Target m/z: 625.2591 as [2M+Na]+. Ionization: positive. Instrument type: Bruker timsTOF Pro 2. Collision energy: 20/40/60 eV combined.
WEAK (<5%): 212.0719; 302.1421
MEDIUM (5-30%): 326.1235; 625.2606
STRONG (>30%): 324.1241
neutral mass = 301.1348
formula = C14H23NO4S
precursor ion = C28H46N2NaO8S2+
fragments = 324.1241 C14H23NNaO4S+, 212.0719 C8H15NNaO2S+
name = 7-(1-hydroxycyclopentanecarbonyl)-2lambda6-thia-7-azaspiro[4.5]decane-2,2-dione
smiles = S1(=O)(=O)CCC2(CCCN(C(=O)C3(O)CCCC3)C2)C1
